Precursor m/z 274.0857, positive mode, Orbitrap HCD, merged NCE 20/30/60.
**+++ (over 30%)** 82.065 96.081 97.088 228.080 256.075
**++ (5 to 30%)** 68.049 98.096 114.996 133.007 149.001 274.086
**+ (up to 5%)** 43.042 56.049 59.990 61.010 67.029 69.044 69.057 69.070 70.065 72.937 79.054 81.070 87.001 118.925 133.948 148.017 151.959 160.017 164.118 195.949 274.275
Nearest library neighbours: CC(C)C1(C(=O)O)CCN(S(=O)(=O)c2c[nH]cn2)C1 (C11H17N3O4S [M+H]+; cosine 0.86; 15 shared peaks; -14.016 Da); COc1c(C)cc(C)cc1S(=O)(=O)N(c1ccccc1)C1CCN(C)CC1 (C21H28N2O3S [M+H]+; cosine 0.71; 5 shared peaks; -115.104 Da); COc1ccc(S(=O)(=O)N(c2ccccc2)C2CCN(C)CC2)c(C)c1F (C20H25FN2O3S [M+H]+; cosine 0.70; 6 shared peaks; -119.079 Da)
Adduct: [M+H]+
What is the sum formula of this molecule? C10H15N3O4S
Ring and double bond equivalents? 5
Substructures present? carboxylic acid; sulfonamide; pyrrolidine; imidazole
Report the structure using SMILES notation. CCC1(C(=O)O)CCN(S(=O)(=O)c2cnc[nH]2)C1
